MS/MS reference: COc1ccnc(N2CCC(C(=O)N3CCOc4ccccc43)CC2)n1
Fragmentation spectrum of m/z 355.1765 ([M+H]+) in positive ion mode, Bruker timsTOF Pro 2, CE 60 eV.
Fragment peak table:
{192.114, 0.20} = C10H14N3O+
{190.098, 0.12} = C10H12N3O+
{178.098, 0.07} = C9H12N3O+
{176.083, 0.16} = C9H10N3O+
{164.083, 0.68} = C8H10N3O+
{150.067, 0.11} = C7H8N3O+
{138.067, 1.00} = C6H8N3O+
{134.061, 0.08} = C8H8NO+
{109.040, 0.96} = C5H5N2O+
{106.066, 0.06} = C7H8N+
{95.061, 0.11} = C5H7N2+
{82.029, 0.09} = C4H4NO+
